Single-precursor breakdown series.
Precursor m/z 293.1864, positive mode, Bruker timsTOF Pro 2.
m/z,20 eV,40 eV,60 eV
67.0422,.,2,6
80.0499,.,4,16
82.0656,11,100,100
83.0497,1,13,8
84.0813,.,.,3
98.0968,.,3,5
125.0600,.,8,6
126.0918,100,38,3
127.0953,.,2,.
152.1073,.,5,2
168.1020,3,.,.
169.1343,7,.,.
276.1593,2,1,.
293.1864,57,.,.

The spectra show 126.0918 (C7H12NO+) as the strongest signal at low energy, with 82.0656 (C5H8N+) taking its place at high energy.
1. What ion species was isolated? [M+H]+
2. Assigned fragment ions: 126.0918 C7H12NO+, 83.0497 C5H7O+, 82.0656 C5H8N+, 80.0499 C5H6N+
3. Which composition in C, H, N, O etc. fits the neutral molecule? C16H24N2O3
4. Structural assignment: COc1cccc(OCCNC(=O)CC2CCNCC2)c1
